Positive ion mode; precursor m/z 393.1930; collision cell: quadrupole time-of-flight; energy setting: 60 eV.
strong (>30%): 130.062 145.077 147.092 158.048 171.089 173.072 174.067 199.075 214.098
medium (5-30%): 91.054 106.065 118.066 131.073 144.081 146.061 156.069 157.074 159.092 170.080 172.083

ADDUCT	[M+H]+
CANDIDATE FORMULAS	C17H33ClF3O2P (-0.4 ppm), C22H24N4O3 (+2.3 ppm), C14H31F2N2O6P (-7.8 ppm); 91 CHNOPSFCl formulas within 10 ppm
FORMULA	C22H24N4O3
SMILES	COc1ccccc1CCNC(=O)C(=O)Nc1cc(C)nn1-c1ccc(C)cc1
